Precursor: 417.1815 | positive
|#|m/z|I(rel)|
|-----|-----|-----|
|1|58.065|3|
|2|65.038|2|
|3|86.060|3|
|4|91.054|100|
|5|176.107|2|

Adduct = [M+H]+
Formula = C22H25FN2O5
Smiles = CN(CCOc1ccccc1F)C(=O)C1CC(O)CN1C(=O)OCc1ccccc1
Instrument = Orbitrap ID-X
Collision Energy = 60% (normalized)
